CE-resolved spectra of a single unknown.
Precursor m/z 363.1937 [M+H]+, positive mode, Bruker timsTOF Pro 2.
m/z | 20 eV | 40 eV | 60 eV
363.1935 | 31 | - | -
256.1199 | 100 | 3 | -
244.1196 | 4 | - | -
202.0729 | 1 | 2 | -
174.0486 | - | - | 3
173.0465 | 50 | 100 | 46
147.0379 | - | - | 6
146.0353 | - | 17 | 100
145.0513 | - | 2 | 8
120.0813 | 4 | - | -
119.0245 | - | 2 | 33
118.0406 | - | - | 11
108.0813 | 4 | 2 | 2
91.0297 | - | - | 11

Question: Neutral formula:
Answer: C20H22N6O
Question: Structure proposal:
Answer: Cc1cccc(NC2CCN(C(=O)c3ccc(-n4cncn4)nc3)CC2)c1
